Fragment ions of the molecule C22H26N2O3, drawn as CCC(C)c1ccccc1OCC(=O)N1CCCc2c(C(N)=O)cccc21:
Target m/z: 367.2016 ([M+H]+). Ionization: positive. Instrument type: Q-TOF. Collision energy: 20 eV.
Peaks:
peak 311.140 I=100 <C18H19N2O3+>; peak 367.203 I=58 <C22H27N2O3+>; peak 189.103 I=22 <C11H13N2O+>; peak 160.076 I=12 <C10H10NO+>; peak 174.092 I=8 <C11H12NO+>; peak 177.103 I=7 <C10H13N2O+>; peak 217.098 I=7 <C12H13N2O2+>; peak 163.112 I=7 <C11H15O+>; peak 175.088 I=4 <C10H11N2O+>; peak 218.105 I=4 <C12H14N2O2+>; peak 121.065 I=3 <C8H9O+>; peak 134.096 I=2 <C9H12N+>
Collision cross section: 193.9
